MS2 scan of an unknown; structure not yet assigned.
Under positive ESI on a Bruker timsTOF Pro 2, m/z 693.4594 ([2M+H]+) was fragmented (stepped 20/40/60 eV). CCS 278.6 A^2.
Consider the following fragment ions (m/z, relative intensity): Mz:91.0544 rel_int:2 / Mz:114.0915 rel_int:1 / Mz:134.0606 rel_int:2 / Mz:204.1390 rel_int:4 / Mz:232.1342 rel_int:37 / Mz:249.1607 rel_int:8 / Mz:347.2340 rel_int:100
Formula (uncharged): C20H30N2O3
Resolved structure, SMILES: CC1CN(C(=O)c2ccc(CNC3CCOCC3C)cc2)CC(C)O1
Proposed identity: N-{[4-(2,6-dimethylmorpholine-4-carbonyl)phenyl]methyl}-3-methyloxan-4-amine
